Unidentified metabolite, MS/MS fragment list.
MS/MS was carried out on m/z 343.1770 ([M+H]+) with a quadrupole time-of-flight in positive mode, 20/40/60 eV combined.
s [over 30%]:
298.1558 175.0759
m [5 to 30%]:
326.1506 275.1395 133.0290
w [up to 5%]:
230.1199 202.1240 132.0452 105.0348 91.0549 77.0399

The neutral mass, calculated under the [M+H]+ assumption, is 343.1770 - 1.0073 = 342.1697 Da.
Got 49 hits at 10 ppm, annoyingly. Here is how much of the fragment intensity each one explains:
C11H22N10OS -0.4 ppm, 100%
C18H22N4O3 +1.6 ppm, 100%
C13H23ClN8O +4.1 ppm, 100%
C12H23N8O2P +4.6 ppm, 100%
C11H19FN10O2 +6.1 ppm, 100%
Rather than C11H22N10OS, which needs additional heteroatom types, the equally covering C18H22N4O3 is selected (+1.6 ppm, RDBE 10).
Fragment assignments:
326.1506 C18H20N3O3+, loss of ammonia (H3N)
275.1395 C15H19N2O3+, loss of C3H4N2
133.0290 C8H5O2+, loss of C10H18N4O
132.0452 C8H6NO+, loss of C10H17N3O2
105.0348 C7H5O+, loss of C11H18N4O2
91.0549 C7H7+, loss of C11H16N4O3; benzyl/tropylium
Fragment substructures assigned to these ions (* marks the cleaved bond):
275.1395 *CCC(C*)C(=O)NCC(=O)NCc1ccc(OC)cc1
132.0452 *C(=O)NCc1ccc(*)cc1
105.0348 *c1ccc(OC)cc1
91.0549 *Cc1ccc(*)cc1
Identification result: N-[(4-methoxyphenyl)methyl]-2-[(4,5,6,7-tetrahydro-1H-indazol-5-yl)formamido]acetamide (C18H22N4O3) with SMILES COc1ccc(CNC(=O)CNC(=O)C2CCc3[nH]ncc3C2)cc1.
